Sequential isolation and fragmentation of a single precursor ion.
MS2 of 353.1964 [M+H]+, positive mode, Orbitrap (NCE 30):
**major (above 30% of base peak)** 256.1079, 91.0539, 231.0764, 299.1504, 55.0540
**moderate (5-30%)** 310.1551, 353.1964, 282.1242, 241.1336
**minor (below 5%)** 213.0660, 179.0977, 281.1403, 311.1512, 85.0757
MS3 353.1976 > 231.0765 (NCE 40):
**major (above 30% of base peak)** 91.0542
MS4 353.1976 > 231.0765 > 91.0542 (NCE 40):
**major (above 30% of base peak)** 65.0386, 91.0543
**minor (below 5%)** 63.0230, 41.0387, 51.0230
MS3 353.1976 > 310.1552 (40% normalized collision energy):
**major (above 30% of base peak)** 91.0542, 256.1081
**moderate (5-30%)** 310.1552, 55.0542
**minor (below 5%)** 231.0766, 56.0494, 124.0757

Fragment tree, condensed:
C20H25N4O2+ -(C2H5N)-> C18H20N3O2+
Q: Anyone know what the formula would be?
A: C20H24N4O2
Q: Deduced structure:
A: O=C(c1cnc(OCc2ccccc2)cn1)N1CCN(CC2CC2)CC1
